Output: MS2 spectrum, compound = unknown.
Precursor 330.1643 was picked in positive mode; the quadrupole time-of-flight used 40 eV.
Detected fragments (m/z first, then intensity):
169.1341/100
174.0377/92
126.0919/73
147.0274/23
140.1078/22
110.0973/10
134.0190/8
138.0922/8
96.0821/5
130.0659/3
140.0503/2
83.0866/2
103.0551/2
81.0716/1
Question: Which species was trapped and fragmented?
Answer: [M+H]+
Question: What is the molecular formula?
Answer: C18H23N3OS
Question: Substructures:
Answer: amide; tertiary amine; benzene ring; piperidine; thiazole
Question: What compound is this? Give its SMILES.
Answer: CNC(=O)CC1CCN(Cc2ncc(-c3ccccc3)s2)CC1
Question: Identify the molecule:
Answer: N-methyl-2-{1-[(5-phenyl-1,3-thiazol-2-yl)methyl]piperidin-4-yl}acetamide
